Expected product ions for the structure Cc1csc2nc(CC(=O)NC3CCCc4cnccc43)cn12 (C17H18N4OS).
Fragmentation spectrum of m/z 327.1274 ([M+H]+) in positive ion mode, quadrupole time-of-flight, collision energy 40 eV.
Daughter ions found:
strong (>30%): 151.033 [C7H7N2S+] 132.081 [C9H10N+]
medium (5-30%): 196.054 [C8H10N3OS+] 179.028 [C8H7N2OS+] 148.100 [C9H12N2+] 117.058 [C8H7N+]
weak (<5%): 175.087 [C10H11N2O+] 147.092 [C9H11N2+] 130.065 [C9H8N+]
Collision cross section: 183.0
